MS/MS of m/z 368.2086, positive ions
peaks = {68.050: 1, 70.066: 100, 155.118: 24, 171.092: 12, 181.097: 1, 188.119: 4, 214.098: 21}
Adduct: [M+H]+
Candidate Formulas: C20H25N5O2 (+1.4 ppm), C14H30ClN5O4 (+7.3 ppm), C15H23F2N9 (-8.5 ppm), C25H25N3 (-9.6 ppm); 35 CHNOPSFCl formulas within 10 ppm
Formula: C20H25N5O2
Precursor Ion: C20H26N5O2+
Fragments: 214.098 C12H12N3O+; 188.119 C11H14N3+; 171.092 C11H11N2+; 155.118 C8H15N2O+; 70.066 C4H8N+
Diagnostic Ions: 70.066 = pyrrolinium (proline/pyrrolidine immonium)
Smiles: c1c(CCNC(=O)N2CCCC2C(=O)NC2CC2)cnn1-c1ccccc1
Instrument: Bruker timsTOF Pro 2
Collision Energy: 40 eV
Ccs: 180.1
